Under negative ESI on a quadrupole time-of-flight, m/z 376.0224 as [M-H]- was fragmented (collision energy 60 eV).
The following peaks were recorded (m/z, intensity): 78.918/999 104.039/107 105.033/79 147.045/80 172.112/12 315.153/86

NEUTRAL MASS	377.0288
FORMULA	C15H13BrFN5O
GROUPS	benzene ring; pyrazole; pyrimidine; aryl bromide
SMILES	FCCn1cc(Nc2cc(Oc3ccccc3Br)ncn2)cn1
